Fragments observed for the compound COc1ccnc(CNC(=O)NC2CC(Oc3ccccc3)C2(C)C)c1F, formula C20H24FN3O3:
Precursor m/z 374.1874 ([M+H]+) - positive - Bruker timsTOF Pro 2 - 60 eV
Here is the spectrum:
**s [> 30 %]** 140.052
**m [5–30 %]** 78.035 106.030 128.052
**w [≤ 5 %]** 83.030 110.041 112.056 157.078 158.062
